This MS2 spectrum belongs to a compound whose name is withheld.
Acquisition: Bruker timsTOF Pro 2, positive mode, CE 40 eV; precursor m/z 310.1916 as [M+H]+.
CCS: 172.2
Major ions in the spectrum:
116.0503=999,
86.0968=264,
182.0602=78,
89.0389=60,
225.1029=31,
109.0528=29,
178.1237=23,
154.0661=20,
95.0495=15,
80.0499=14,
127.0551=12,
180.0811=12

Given [M+H]+, one obtains M = 310.1916 - 1.0073 = 309.1843 Da.
10 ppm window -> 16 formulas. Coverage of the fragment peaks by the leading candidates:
C19H23N3O +0.7 ppm, 100%
C9H21F2N9O +2.0 ppm, 32%
C16H24FN3O2 -3.0 ppm, 90%
C17H28NO2P -4.7 ppm, 90%
C12H20FN9 +5.7 ppm, 94%
Assigning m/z 178.1237 as C11H16NO+ works for C19H23N3O; the same peak has no subformula in C12H20FN9.
The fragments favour C19H23N3O (+0.7 ppm; RDBE 10).
Fragments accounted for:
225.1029 C14H13N2O+, loss of piperidine (C5H11N)
116.0503 C8H6N+, loss of C11H18N2O
89.0389 C7H5+, loss of C12H19N3O
86.0968 C5H12N+, loss of C14H12N2O
Fragment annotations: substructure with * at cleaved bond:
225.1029 *C(CNCc1cccc(C#N)c1)c1ccco1
116.0503 *Cc1cccc(C#N)c1
89.0389 *Cc1cccc(*)c1
86.0968 *N1CCCCC1
The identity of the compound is N#Cc1cccc(CNCC(c2ccco2)N2CCCCC2)c1, formula C19H23N3O.
